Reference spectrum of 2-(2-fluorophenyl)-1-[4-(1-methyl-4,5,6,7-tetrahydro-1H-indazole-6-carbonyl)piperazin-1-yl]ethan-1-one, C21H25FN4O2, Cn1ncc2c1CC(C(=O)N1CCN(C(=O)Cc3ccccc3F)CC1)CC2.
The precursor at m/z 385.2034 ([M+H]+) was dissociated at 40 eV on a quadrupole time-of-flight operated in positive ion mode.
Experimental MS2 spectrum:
87.092 302 C4H11N2+
109.045 156 C7H6F+
135.092 999 C8H11N2+
163.087 202 C9H11N2O+
180.082 42 C10H11FNO+
223.125 224 C12H16FN2O+
249.171 100 C13H21N4O+
385.204 115 C21H26FN4O2+
